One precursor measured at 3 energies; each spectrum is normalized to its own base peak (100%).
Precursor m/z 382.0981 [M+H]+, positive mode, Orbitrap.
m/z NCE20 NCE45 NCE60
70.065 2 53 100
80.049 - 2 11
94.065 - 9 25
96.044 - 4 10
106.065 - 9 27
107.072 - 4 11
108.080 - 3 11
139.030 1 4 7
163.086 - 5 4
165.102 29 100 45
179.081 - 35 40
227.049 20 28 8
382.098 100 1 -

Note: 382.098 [C17H21ClN3O3S+] is the top peak at low CE, replaced by 70.065 [C4H8N+] once the energy is high.
Fragments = 227.049 C9H11N2O3S+, 165.102 C9H13N2O+, 108.080 C7H10N+, 107.072 C7H9N+, 106.065 C7H8N+, 94.065 C6H8N+, 80.049 C5H6N+, 70.065 C4H8N+
Formula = C17H20ClN3O3S
Smiles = CN1CCCn2cc(S(=O)(=O)NCCc3ccc(Cl)cc3)cc2C1=O
Name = N-[2-(4-CHLOROPHENYL)ETHYL]-2-METHYL-1-OXO-1H,2H,3H,4H,5H-PYRROLO[1,2-A][1,4]DIAZEPINE-8-SULFONAMIDE
